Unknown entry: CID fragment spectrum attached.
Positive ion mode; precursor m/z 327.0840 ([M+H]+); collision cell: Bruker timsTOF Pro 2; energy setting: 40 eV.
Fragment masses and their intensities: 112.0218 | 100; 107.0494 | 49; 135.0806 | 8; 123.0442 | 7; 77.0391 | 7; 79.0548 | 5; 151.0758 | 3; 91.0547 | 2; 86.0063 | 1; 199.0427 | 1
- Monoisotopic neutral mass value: 326.0759
- Neutral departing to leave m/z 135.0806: C5H8N2O2S2
- Diagnostic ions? 77.0391 = phenyl
- Formula: C14H18N2O3S2
- Name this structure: 4-ethoxy-2-methyl-N-[(1S)-1-(1,3-thiazol-2-yl)ethyl]benzene-1-sulfonamide
- Which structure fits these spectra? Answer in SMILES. CCOc1ccc(S(=O)(=O)NC(C)c2nccs2)c(C)c1
